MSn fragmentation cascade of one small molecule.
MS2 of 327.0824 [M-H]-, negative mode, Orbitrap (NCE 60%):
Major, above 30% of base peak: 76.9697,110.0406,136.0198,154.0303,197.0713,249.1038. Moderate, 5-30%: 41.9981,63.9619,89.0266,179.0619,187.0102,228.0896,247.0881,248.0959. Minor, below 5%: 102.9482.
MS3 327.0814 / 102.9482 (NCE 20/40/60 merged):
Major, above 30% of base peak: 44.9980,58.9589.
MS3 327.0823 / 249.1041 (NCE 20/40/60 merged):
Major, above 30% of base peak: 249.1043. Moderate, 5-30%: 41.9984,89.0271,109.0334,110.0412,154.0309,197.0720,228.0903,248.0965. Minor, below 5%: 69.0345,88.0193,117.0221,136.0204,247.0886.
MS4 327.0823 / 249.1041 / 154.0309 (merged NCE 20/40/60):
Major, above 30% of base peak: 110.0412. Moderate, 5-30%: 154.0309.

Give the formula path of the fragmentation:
C14H16FN2O4S-, minus CH2O2S gives C13H14FN2O2-
1. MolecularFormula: C14H17FN2O4S
2. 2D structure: O=S(C)(=O)Nc1cc(C(=O)N2CCOCC23CC3)ccc1F
